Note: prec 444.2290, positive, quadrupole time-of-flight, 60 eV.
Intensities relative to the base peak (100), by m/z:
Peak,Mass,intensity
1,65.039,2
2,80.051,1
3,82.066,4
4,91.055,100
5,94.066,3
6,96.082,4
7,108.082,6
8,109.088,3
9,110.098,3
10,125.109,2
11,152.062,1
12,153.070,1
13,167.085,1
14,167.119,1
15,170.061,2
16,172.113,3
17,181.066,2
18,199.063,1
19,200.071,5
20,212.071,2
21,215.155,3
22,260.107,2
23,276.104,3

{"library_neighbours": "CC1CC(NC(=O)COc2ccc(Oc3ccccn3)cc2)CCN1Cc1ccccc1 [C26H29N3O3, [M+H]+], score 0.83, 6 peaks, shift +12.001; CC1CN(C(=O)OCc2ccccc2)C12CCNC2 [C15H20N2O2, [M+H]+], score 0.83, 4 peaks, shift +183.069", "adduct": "[M+H]+", "formula": "C27H29N3O3", "diagnostic_ions": "91.055 = benzyl/tropylium", "rdbe": "15", "smiles": "O=C(COc1ccc(Oc2ccccn2)cc1)N1CCC2(CCN(Cc3ccccc3)C2)C1"}
